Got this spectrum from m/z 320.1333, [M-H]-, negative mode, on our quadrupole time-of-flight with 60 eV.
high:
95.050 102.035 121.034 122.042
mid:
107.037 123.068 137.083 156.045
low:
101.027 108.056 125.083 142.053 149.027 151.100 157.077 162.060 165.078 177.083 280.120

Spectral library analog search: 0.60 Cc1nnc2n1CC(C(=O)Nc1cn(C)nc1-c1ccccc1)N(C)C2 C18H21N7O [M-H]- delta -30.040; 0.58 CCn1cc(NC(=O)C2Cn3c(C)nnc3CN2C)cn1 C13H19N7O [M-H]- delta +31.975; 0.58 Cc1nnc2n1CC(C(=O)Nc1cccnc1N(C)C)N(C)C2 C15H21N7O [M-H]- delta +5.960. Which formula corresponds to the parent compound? C15H17F2N5O. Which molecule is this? N-[4-(difluoromethyl)phenyl]-3,7-dimethyl-5H,6H,7H,8H-[1,2,4]triazolo[4,3-a]pyrazine-6-carboxamide. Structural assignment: Cc1nnc2n1CC(C(=O)Nc1ccc(C(F)F)cc1)N(C)C2.
